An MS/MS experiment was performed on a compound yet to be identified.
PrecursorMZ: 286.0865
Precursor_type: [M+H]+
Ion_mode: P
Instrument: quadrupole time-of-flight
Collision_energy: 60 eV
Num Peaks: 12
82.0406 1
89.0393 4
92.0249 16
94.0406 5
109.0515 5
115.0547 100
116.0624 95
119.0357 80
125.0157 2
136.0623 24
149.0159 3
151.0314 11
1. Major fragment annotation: 151.0314 C9H8Cl+; 149.0159 C9H6Cl+; 136.0623 C5H6N5+; 119.0357 C5H3N4+; 116.0624 C9H8+; 115.0547 C9H7+; 89.0393 C7H5+
2. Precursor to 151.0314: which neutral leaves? C5H5N5
3. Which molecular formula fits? C14H12ClN5
4. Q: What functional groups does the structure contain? aniline nitrogen, benzene ring, imidazole, pyrimidine, aryl chloride
5. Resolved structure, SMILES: Clc1cccc2c1CCC2Nc1ncnc2nc[nH]c12
